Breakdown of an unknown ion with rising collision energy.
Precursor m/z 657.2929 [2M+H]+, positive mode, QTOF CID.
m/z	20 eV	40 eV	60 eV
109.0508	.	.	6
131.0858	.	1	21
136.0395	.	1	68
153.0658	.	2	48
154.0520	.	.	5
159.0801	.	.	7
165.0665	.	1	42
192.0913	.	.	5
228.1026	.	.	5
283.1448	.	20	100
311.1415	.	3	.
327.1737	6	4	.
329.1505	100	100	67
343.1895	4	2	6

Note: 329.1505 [C18H21N2O4+] is the top peak at low CE, replaced by 283.1448 [C17H19N2O2+] once the energy is high.
1. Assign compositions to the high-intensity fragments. 329.1505 C18H21N2O4+, 283.1448 C17H19N2O2+, 165.0665 C8H9N2O2+, 153.0658 C7H9N2O2+, 136.0395 C7H6NO2+, 131.0858 C10H11+
2. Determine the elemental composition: C18H20N2O4
3. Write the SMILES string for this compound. CCC(CNC(=O)c1ccn(C)c(=O)c1)(C(=O)O)c1ccccc1
